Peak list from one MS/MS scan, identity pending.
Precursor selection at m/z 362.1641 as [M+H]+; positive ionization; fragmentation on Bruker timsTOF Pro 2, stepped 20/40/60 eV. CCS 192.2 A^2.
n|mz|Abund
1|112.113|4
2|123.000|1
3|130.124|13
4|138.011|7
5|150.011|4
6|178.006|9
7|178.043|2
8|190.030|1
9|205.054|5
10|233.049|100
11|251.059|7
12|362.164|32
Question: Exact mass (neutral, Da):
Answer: 361.1557
Question: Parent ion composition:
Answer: C19H25ClN3O2+
Question: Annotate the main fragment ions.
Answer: 233.049 C12H10ClN2O+; 205.054 C11H10ClN2+; 130.124 C7H16NO+
Question: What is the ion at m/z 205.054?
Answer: C11H10ClN2+
Question: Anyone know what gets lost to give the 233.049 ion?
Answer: C7H15NO
Question: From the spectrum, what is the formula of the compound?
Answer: C19H24ClN3O2
Question: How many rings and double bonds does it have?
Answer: 9
Question: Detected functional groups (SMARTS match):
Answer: amide, alcohol, benzene ring, piperidine, imidazole, aryl chloride
Question: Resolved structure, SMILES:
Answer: CCc1[nH]c(-c2ccc(Cl)cc2)nc1C(=O)N1CCC(CO)CC1C
Question: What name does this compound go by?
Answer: [(2S,4S)-1-[2-(4-chlorophenyl)-5-ethyl-1H-imidazole-4-carbonyl]-2-methylpiperidin-4-yl]methanol
